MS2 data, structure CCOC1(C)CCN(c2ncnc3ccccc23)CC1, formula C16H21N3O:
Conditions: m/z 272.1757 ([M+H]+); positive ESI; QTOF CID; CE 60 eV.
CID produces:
77.0395|7% <C6H5+>
102.0343|5%
103.0420|5%
104.0499|16%
129.0452|15% <C8H5N2+>
130.0529|12% <C8H6N2+>
131.0608|52% <C8H7N2+>
145.0767|5%
146.0730|2% <C8H8N3+>
157.0641|39%
158.0717|100% <C9H8N3+>
170.0718|3% <C10H8N3+>
172.0877|3% <C10H10N3+>
Collision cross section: 164.7
